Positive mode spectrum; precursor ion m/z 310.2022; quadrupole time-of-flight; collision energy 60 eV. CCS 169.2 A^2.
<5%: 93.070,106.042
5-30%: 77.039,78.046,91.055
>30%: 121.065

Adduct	[M+H]+
Formula	C17H27NO4
Rdbe	5
Groups	alcohol; methoxy; tertiary amine; benzene ring; morpholine
Smiles	CC1CN(CC(O)COCc2ccc(OC)cc2)C(C)CO1
